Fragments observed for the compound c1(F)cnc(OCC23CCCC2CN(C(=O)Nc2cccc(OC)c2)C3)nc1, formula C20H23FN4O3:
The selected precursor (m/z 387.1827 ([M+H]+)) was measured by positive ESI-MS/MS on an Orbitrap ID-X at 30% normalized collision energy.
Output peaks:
107.085:2[C8H11+] 115.030:7[C4H4FN2O+] 124.112:7[C8H14N+] 150.055:3[C8H8NO2+] 264.114:100[C13H15FN3O2+]
